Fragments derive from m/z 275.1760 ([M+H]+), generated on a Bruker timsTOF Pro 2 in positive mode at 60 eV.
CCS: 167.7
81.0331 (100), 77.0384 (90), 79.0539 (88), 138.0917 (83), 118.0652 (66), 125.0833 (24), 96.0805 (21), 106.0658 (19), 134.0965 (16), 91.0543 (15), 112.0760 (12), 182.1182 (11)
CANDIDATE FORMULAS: C13H23FN2O3 (-2.0 ppm), C16H22N2O2 (+2.2 ppm), C14H27O3P (-3.9 ppm), C15H27ClO2 (-4.5 ppm), C11H23ClN6 (+5.3 ppm); 8 CHNOPSFCl formulas within 10 ppm
FORMULA: C16H22N2O2
PRECURSOR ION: C16H23N2O2+
FRAGMENTS: 81.0331 C5H5O+; 79.0539 C6H7+; 77.0384 C6H5+
DIAGNOSTIC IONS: 77.0384 = phenyl
SMILES: CC(CNc1ccccc1)NC(=O)C1CC2CCC1O2
